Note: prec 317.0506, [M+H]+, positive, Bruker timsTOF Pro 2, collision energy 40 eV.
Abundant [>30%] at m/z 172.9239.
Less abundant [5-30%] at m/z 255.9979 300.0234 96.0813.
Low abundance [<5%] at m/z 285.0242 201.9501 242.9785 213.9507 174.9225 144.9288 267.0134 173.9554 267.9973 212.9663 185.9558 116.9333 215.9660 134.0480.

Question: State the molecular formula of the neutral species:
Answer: C12H17BrN2O3
Question: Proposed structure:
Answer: COC1CCN(C(=O)c2coc(Br)c2)C(CN)C1
